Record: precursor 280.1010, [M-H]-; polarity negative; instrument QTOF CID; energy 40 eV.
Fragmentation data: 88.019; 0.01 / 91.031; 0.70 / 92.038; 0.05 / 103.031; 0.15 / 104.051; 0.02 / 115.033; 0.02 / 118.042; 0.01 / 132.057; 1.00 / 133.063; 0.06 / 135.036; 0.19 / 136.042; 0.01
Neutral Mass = 281.1077
Precursor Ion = C15H11FN5-
Formula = C15H12FN5
Groups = aniline nitrogen, nitrile, benzene ring, pyridine, aryl fluoride
Smiles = c1(F)cc(C#N)ccc1NCCc1nnc2ccccn12
Name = 3-fluoro-4-[(2-{[1,2,4]triazolo[4,3-a]pyridin-3-yl}ethyl)amino]benzonitrile
